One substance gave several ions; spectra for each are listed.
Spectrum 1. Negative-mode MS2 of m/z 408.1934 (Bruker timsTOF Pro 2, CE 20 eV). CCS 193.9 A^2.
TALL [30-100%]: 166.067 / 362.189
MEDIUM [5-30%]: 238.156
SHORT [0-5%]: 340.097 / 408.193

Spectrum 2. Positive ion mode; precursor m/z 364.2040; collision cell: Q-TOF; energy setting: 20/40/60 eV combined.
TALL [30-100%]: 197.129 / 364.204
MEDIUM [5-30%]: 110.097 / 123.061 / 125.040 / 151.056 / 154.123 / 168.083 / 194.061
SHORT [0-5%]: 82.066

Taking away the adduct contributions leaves 363.1952 from 408.1934 as [M+HCOO]-, 363.1967 from 364.2040 as [M+H]+.
Best-fit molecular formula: C19H26FN3O3. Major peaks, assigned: from the [M+HCOO]- precursor, 362.189 C19H25FN3O3-, 238.156 C12H20N3O2-, 166.067 C9H9FNO-. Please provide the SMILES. O=C(NC1CCOC1C1CCNCC1)N1CCOc2cc(F)ccc2C1.
